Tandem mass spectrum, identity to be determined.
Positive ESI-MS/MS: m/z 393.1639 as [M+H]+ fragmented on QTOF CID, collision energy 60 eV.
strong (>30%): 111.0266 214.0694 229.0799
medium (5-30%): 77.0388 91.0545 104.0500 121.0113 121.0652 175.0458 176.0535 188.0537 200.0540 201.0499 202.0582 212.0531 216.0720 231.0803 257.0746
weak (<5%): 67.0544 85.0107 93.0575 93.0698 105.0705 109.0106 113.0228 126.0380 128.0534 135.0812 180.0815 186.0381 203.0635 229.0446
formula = C23H24N2O2S
smiles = COc1ccccc1CCC(=O)NC1CCCc2nc(-c3ccccc3)sc21
